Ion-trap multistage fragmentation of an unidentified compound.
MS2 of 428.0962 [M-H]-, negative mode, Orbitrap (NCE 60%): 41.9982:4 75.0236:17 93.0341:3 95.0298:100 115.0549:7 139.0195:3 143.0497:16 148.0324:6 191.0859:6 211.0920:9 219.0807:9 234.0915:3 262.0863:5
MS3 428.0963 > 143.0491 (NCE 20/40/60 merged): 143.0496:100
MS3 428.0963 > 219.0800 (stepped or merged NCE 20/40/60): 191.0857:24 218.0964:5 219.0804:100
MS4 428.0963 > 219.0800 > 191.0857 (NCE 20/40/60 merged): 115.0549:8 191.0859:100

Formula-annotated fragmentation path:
C22H19FNO5S- -(C12H12FNO4S)-> C10H7O-
C22H19FNO5S- -(C6H8FNO4S)-> C16H11O- -(CO)-> C15H11-
Question: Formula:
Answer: C22H20FNO5S
Question: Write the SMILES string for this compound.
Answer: Cc1ccc(C(O)=C2C(=O)C(=O)N(C3CCS(=O)(=O)C3)C2c2ccccc2F)cc1
